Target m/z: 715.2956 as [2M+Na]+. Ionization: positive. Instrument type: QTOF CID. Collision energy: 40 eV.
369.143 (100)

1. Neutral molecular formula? C18H22N2O5
